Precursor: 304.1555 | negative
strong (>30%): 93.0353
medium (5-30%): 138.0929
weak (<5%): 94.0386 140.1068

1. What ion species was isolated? [M-H]-
2. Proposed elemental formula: C17H23NO4
3. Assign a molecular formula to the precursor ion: C17H22NO4-
4. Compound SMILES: O=C(O)c1ccccc1OCCN1CC2CCC(O)CC2C1
5. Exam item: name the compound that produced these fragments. rac-2-{2-[(3aR,5R,7aS)-5-hydroxy-octahydro-1H-isoindol-2-yl]ethoxy}benzoic acid
6. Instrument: Bruker timsTOF Pro 2
7. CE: 40 eV
8. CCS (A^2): 170.2
